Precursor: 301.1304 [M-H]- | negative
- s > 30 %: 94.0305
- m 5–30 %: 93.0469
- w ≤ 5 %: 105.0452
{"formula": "C15H18N4O3", "fragments": "94.0305 C5H4NO-, 93.0469 C5H5N2-", "smiles": "COC1CC(c2ncc[nH]2)N(C(=O)COc2cccnc2)C1", "instrument": "Bruker timsTOF Pro 2", "collision_energy": "stepped 20/40/60 eV", "ccs": "169.4"}
